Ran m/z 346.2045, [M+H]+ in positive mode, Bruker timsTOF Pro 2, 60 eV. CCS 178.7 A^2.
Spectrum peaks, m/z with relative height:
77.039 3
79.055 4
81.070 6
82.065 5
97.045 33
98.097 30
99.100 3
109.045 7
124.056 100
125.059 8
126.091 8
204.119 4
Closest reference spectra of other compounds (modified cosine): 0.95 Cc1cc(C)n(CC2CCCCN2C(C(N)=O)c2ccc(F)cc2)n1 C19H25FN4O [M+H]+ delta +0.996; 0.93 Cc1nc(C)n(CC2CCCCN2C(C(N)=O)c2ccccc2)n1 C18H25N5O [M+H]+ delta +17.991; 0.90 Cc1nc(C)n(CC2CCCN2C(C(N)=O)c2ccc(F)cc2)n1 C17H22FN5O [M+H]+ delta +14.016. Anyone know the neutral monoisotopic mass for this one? 345.1965. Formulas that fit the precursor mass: C18H24FN5O (+2.1 ppm), C9H28ClN9O3 (-9.1 ppm), C20H27NO4 (+9.3 ppm), C17H32ClN3S (-9.6 ppm); 27 CHNOPSFCl formulas within 10 ppm. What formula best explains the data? C18H24FN5O. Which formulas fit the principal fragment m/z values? 124.056 C7H7FN+, 98.097 C6H12N+, 97.045 C6H6F+. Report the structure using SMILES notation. Cc1nc(C)n(CC2CCCCN2C(C(N)=O)c2ccc(F)cc2)n1.
